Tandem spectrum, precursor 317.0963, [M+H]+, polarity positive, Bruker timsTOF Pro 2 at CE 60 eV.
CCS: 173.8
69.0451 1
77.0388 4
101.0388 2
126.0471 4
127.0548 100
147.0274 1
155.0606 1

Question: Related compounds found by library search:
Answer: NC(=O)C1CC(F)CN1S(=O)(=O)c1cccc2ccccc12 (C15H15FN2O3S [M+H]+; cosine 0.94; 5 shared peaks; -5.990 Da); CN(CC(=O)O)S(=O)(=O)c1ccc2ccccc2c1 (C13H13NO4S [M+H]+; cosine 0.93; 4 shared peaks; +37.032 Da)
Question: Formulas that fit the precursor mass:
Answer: C16H16N2O3S (+2.7 ppm), C21H13FO2 (-3.0 ppm), C15H18ClFO4 (+4.0 ppm); 64 CHNOPSFCl formulas within 10 ppm
Question: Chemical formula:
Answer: C16H16N2O3S
Question: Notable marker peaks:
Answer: 77.0388 = phenyl
Question: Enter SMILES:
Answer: CC(C)c1noc(CS(=O)(=O)c2ccc3ccccc3c2)n1
Question: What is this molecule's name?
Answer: 5-[(naphthalene-2-sulfonyl)methyl]-3-(propan-2-yl)-1,2,4-oxadiazole
